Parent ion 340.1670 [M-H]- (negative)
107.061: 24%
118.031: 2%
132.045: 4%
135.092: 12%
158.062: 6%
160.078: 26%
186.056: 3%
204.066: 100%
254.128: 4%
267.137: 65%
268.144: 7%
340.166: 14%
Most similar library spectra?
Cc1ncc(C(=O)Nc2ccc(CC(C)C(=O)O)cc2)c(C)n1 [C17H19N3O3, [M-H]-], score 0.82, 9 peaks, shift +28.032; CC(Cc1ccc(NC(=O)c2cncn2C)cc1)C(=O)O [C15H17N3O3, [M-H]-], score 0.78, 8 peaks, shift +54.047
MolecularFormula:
C19H23N3O3
What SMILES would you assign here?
Cc1ncc(C(=O)Nc2ccc(CC(C)C(=O)O)cc2)c(C(C)C)n1
Identity:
2-methyl-3-{4-[2-methyl-4-(propan-2-yl)pyrimidine-5-amido]phenyl}propanoic acid
Instrument:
Bruker timsTOF Pro 2
Collision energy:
40 eV
CCS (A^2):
194.1
